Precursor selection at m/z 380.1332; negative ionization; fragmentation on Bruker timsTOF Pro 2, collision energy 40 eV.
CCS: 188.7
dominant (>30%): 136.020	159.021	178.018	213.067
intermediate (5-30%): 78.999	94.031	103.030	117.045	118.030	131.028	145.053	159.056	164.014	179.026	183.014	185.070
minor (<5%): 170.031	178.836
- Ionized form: [M-H]-
- Write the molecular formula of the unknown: C17H18F3N5O2
- Product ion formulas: 213.067 C12H9N2O2-, 185.070 C11H9N2O-, 179.026 C8H4FN2O2-, 159.056 C9H7N2O-, 136.020 C7H3FNO-, 118.030 C7H4NO-, 117.045 C7H5N2-, 103.030 C6H3N2-
- How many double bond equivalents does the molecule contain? 10
- Top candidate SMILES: O=C(NC1CCN(c2cccnn2)CC1)c1cccnc1OCC(F)(F)F
- Annotated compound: N-[1-(pyridazin-3-yl)piperidin-4-yl]-2-(2,2,2-trifluoroethoxy)pyridine-3-carboxamide
